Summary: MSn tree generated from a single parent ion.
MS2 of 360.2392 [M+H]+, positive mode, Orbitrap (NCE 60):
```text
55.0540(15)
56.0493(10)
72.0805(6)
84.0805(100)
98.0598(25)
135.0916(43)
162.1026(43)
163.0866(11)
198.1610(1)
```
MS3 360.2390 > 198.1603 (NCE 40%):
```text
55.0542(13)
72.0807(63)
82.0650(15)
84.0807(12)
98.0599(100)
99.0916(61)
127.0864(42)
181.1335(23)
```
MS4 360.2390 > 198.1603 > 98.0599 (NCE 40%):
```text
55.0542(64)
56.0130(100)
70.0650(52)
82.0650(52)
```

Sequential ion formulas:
C19H30N5O2+ -(C9H10N2O)-> C10H20N3O+ -(C5H12N2)-> C5H8NO+
{"formula": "C19H29N5O2", "smiles": "O=C(Cc1n[nH]c2c1CCCC2)NC1CCCN(C(=O)N2CCCC2)C1"}
